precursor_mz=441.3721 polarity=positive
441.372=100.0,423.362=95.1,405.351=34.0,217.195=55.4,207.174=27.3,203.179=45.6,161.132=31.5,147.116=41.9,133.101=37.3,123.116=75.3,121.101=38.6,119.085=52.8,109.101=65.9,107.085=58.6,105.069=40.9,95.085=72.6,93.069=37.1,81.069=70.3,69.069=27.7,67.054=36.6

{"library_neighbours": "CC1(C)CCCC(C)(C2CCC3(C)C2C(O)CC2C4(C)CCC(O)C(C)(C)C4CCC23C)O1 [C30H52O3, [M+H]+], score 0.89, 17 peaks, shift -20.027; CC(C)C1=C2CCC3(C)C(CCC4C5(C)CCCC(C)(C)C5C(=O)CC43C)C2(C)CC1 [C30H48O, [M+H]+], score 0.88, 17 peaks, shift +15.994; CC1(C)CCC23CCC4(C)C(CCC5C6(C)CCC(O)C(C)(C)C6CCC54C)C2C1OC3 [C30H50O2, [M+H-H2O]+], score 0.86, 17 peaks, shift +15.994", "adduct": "[M+H-2H2O]+", "formula": "C30H52O4", "precursor_ion": "C30H49O2+", "np_class": "Terpenoids / Triterpenoids", "smiles": "CC(C)=CCCC(C)(O)C1CCC2(C)C1C(O)CC1C3(C)CCC(O)C(C)(C)C3C(O)CC12C", "name": "Protopanaxatriol", "main_family": "Araliaceae", "instrument": "Orbitrap ID-X", "collision_energy": "merged NCE 20/30/60"}
